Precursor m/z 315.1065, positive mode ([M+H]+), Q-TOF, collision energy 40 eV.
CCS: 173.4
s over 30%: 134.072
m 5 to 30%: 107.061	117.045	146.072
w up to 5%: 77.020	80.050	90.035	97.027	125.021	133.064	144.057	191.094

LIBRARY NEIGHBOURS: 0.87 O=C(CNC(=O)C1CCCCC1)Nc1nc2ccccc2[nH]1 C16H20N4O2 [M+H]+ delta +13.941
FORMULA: C13H13F3N4O2
PRECURSOR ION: C13H14F3N4O2+
SMILES: O=C(CCC(F)(F)F)NCC(=O)Nc1ccc2c[nH]nc2c1
